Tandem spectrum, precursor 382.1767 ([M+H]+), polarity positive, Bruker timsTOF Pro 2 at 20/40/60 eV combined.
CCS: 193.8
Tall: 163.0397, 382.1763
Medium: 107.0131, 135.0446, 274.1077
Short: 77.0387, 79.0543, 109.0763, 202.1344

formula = C21H23N3O4
smiles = C1CCN(C(=O)c2ccc3c(c2)OCCO3)CC1C(=O)Nc1cccc(C)n1
name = 1-(2,3-dihydro-1,4-benzodioxine-6-carbonyl)-N-(6-methylpyridin-2-yl)piperidine-3-carboxamide
